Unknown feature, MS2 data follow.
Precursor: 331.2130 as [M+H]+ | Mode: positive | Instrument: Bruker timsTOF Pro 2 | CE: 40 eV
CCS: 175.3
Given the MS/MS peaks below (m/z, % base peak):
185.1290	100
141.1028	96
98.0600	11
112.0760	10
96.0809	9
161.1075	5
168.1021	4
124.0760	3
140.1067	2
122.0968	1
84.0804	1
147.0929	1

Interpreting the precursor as [M+H]+ gives M = 331.2130 - 1.0073, i.e. 330.2057 Da.
Note: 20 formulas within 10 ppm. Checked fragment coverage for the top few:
C18H26N4O2 +0.4 ppm, 100%
C11H26N10S -1.6 ppm, 100%
C15H27FN4O3 -3.0 ppm, 98%
C16H31N2O3P -4.6 ppm, 98%
C11H23FN10O +5.1 ppm, 100%
Coverage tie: C18H26N4O2 and C11H26N10S. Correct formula C18H26N4O2, mass error +0.4 ppm, RDBE 8.
Fragment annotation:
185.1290 C9H17N2O2+, loss of C9H10N2
168.1021 C9H14NO2+, loss of C9H13N3
161.1075 C10H13N2+, loss of C8H14N2O2
141.1028 C7H13N2O+, loss of C11H14N2O
112.0760 C6H10NO+, loss of C12H17N3O
98.0600 C5H8NO+, loss of C13H19N3O
96.0809 C6H10N+, loss of C12H17N3O2
Fragment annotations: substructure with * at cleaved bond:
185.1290 *CC(O)CN1CCC(C(N)=O)CC1
168.1021 *CC(O)CN1CCC(C(*)=O)CC1
161.1075 *Cn1cnc2cc(C)c(C)cc21
141.1028 *CN1CCC(C(N)=O)CC1
The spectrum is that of 1-[3-(5,6-dimethyl-1H-1,3-benzodiazol-1-yl)-2-hydroxypropyl]piperidine-4-carboxamide, C18H26N4O2, SMILES Cc1cc2ncn(CC(O)CN3CCC(C(N)=O)CC3)c2cc1C.
